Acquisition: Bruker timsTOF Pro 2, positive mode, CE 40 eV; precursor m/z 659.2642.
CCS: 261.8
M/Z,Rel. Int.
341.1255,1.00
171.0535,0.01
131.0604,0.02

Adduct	[2M+Na]+
Neutral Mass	318.1368
Formula	C20H18N2O2
Fragments	341.1255 C20H18N2NaO2+
Smiles	O=C(COc1ccccc1-c1ccccc1)NCc1ccccn1
